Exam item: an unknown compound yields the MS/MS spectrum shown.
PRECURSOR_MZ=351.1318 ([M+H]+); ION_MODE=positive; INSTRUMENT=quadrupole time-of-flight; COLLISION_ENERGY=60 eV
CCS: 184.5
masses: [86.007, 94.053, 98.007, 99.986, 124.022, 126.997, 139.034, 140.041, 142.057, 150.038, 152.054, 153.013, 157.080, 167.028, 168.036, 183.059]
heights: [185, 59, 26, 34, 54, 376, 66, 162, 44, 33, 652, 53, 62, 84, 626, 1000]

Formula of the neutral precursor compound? C16H22N4OS2. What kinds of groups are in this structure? urea, thiazole. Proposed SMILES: CC(C)(C)c1cnc(NC(=O)NC2(c3nccs3)CCCC2)s1.
